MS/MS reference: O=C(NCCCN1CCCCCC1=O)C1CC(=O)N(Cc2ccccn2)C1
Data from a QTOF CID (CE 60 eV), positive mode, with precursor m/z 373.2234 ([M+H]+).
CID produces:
{92.0459, 10}
{92.0500, 39} C6H6N+
{93.0579, 48} C6H7N+
{98.0973, 53} C6H12N+
{118.0660, 17} C8H8N+
{121.0768, 100} C7H9N2+
{126.0915, 4} C7H12NO+
{147.0916, 9} C9H11N2+
{161.0233, 10}
{175.0827, 11}
{203.0775, 9}
